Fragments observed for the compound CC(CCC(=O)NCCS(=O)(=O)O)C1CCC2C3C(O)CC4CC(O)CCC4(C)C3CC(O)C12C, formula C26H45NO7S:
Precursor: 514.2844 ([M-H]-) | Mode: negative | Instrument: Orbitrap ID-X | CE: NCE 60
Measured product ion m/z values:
INTENSE (>30%):
514.284
MODERATE (5-30%):
79.957 [O3S-],106.980 [C2H3O3S-],124.007 [C2H6NO3S-]
FAINT (<5%):
80.964 [HO3S-]
